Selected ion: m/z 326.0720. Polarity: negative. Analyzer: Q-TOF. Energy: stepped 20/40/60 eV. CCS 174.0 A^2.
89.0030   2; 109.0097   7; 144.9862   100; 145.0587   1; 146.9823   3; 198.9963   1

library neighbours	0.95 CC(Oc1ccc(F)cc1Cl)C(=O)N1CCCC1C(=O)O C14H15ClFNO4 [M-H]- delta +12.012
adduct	[M-H]-
candidate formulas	C10H16F3N5S2 (-2.0 ppm), C14H15ClFN3O3 (+2.1 ppm), C12H11F2N5O4 (+4.2 ppm), C12H12ClF2N7 (-5.5 ppm), C14H18Cl2F3N (+7.5 ppm); 70 CHNOPSFCl formulas within 10 ppm
formula	C14H15ClFN3O3
smiles	Cc1noc(C(C)NC(=O)C(C)Oc2ccc(F)cc2Cl)n1
